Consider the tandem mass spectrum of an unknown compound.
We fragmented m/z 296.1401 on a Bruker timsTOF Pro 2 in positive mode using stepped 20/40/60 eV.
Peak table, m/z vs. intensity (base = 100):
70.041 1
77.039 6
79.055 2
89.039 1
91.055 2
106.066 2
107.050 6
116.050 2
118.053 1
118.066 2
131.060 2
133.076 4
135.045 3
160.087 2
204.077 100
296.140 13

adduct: [M+H]+
formula: C17H17N3O2
name: 1-(prop-2-yn-1-yl)cyclobutyl 3-methyl-4-(1H-1,2,4-triazol-1-yl)benzoate
smiles: C#CCC1(OC(=O)c2ccc(-n3cncn3)c(C)c2)CCC1
